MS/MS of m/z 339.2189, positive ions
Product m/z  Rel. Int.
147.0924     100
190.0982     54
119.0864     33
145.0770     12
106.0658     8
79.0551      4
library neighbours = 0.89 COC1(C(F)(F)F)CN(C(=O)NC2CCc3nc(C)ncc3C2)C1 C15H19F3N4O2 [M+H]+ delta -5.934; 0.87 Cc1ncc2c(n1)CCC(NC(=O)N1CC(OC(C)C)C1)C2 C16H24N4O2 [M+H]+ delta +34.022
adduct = [M+H]+
candidate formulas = C19H31ClN2O (-2.6 ppm), C20H26N4O (+2.8 ppm), C16H32ClFN2O2 (-5.9 ppm); 24 CHNOPSFCl formulas within 10 ppm
formula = C20H26N4O
precursor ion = C20H27N4O+
groups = urea, benzene ring, pyrimidine
smiles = Cc1ncc2c(n1)CCCC2NC(=O)N(C)Cc1c(C)cccc1C
instrument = Bruker timsTOF Pro 2
collision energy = 40 eV
ccs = 180.7
